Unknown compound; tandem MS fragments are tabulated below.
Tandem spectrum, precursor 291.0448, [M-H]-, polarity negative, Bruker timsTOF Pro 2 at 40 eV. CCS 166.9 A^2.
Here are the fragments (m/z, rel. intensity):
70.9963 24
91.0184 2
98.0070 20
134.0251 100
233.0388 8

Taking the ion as [M-H]-, the neutral mass is 291.0448 + 1.0073 = 292.0521 Da.
formula_candidates=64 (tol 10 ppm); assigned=C13H12N2O4S; error=+1.0 ppm; rdbe=9
Fragment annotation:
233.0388 C11H9N2O2S-, loss of C2H2O2
134.0251 C7H4NO2-, loss of C6H7NO2S
98.0070 C4H4NS-, loss of C9H7NO4
Verdict: Cc1ncsc1C(=O)Nc1cccc(OCC(=O)O)c1 (formula C13H12N2O4S).
Exact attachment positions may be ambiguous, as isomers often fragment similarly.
